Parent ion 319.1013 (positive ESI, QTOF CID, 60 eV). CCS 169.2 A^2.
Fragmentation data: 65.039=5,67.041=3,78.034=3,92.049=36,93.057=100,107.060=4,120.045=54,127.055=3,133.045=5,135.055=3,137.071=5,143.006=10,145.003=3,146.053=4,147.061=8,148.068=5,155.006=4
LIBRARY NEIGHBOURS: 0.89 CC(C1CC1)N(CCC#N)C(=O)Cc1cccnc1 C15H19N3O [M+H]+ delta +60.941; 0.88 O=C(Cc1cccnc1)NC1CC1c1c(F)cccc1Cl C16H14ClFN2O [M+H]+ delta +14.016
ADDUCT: [M+H]+
CANDIDATE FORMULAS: C17H16ClFN2O (+1.6 ppm), C11H20F2O6S (-2.6 ppm), C11H17F3O7 (+4.4 ppm), C9H22N2O6S2 (+6.6 ppm), C7H20Cl2N8S (+9.9 ppm); 65 CHNOPSFCl formulas within 10 ppm
FORMULA: C17H16ClFN2O
SMILES: C(NC(=O)Cc1cccnc1)C1(c2ccc(F)cc2Cl)CC1
